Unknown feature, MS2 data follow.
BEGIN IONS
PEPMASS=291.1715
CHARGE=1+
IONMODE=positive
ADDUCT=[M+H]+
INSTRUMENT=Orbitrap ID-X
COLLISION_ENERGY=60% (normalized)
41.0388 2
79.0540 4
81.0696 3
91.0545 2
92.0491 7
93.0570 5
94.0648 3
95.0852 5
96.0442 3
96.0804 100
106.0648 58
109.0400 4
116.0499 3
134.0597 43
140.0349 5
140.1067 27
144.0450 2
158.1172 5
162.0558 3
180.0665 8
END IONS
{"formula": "C16H22N2O3", "smiles": "c1ccncc1CCC(=O)N1CCCC(CCC(=O)O)C1"}
